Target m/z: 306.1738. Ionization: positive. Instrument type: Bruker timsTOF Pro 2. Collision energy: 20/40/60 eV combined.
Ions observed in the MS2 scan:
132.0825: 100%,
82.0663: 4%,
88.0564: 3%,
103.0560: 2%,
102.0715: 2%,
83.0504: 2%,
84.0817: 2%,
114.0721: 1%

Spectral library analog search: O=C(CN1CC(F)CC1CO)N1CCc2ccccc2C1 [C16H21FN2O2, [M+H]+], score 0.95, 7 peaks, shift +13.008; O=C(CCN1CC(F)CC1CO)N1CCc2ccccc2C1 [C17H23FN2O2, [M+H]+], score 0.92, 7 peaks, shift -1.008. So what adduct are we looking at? [M+H]+. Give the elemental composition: C15H20FN5O. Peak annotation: 132.0825 C6H11FNO+; 82.0663 C5H8N+. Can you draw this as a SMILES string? Cc1cccc(C)c1-n1nnnc1CN1CC(F)CC1CO. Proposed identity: [(2S,4S)-1-{[1-(2,6-dimethylphenyl)-1H-1,2,3,4-tetrazol-5-yl]methyl}-4-fluoropyrrolidin-2-yl]methanol.
